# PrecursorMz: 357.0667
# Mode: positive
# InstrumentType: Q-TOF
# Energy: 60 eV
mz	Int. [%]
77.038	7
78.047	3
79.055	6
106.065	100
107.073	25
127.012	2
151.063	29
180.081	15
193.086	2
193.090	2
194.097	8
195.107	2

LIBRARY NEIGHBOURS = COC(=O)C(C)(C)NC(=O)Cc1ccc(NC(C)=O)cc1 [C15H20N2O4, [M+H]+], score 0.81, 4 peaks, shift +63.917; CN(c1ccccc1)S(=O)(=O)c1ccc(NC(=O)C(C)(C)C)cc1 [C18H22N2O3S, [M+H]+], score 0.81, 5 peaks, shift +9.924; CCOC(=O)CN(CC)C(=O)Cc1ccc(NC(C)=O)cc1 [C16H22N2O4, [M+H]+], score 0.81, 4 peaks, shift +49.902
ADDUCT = [M+NH4]+
FORMULA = C15H14ClNO4S
DIAGNOSTIC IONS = 77.038 = phenyl
SMILES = C(C(=O)O)c1cccc(NS(=O)(=O)c2ccc(Cl)cc2C)c1
